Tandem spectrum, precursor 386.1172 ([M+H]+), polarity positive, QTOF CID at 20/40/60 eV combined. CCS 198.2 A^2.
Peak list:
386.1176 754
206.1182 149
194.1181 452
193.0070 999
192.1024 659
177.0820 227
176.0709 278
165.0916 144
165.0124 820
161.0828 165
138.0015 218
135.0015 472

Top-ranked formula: C19H19N3O4S. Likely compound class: Tetrahydroisoquinolines. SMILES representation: COc1cc2c(cc1OC)CN(C(=O)Cn1cnc3sccc3c1=O)CC2.
